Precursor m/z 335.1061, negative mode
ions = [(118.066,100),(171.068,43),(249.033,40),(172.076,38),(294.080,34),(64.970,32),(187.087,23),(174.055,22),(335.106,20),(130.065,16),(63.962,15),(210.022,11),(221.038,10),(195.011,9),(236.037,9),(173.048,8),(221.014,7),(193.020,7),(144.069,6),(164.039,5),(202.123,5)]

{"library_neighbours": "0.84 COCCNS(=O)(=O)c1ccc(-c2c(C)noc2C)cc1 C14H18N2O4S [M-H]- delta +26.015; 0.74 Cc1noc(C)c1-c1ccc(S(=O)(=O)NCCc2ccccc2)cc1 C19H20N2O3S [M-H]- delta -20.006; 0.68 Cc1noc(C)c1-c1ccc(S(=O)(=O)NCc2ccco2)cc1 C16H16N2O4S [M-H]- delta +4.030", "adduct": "[M-H]-", "candidate_formulas": "C13H18F2N2O6 (+0.2 ppm), C16H20N2O4S (-3.0 ppm), C20H12N6 (+3.1 ppm); 40 CHNOPSFCl formulas within 5 ppm", "formula": "C16H20N2O4S", "neutral_losses": "C2H3N (acetonitrile) to 294.080", "smiles": "Cc1noc(C)c1-c1ccc(S(=O)(=O)NCC2CCCO2)cc1", "name": "4-(3,5-DIMETHYL-1,2-OXAZOL-4-YL)-N-[(OXOLAN-2-YL)METHYL]BENZENE-1-SULFONAMIDE", "instrument": "Orbitrap ID-X", "collision_energy": "NCE 45"}
